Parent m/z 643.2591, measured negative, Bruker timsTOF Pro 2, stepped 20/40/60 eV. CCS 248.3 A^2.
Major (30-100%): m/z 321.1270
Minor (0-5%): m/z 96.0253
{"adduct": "[2M-H]-", "formula": "C16H19FN2O4", "groups": "carboxylic acid; amide; pyridine; piperidine; aryl fluoride", "smiles": "O=C(O)C1CCC(C2CCN(C(=O)c3ccncc3F)CC2)O1"}
